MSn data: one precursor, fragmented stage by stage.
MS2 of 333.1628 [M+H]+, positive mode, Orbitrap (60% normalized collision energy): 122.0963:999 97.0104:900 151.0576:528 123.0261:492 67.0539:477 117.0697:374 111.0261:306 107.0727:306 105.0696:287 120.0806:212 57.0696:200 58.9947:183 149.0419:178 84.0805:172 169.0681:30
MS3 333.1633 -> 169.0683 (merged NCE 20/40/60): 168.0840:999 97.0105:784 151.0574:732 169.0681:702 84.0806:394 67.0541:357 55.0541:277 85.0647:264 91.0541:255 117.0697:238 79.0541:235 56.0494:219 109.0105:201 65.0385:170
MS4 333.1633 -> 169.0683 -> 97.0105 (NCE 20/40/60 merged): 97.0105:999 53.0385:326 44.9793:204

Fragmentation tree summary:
C18H25N2O2S+ -(C9H12N2O)-> C9H13OS+ -(C4H8O)-> C5H5S+
FORMULA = C18H24N2O2S
SMILES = Cc1ccc(NC(=O)NCCC(CCO)c2cccs2)cc1C
